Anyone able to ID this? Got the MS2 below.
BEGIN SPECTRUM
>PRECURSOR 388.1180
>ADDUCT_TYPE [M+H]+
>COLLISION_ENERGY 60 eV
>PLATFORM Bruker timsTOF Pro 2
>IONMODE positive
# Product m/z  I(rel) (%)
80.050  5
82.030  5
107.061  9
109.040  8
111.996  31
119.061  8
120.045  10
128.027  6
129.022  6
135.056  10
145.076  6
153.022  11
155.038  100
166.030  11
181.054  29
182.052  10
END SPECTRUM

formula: C18H18ClN5O3
smiles: O=C(CCc1nc(-c2ccoc2)no1)N1CCN(c2ncccc2Cl)CC1
